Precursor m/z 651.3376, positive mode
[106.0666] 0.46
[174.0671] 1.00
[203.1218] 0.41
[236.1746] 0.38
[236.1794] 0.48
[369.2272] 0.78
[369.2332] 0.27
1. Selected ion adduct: [2M+H]+
2. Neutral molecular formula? C16H19N7O
3. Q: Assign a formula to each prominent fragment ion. 174.0671 C9H8N3O+
4. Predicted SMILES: Cc1nn(C)c2ncc(C(=O)N3CCCCC3c3nc[nH]n3)cc12
5. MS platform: Bruker timsTOF Pro 2
6. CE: 60 eV
7. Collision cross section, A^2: 238.7
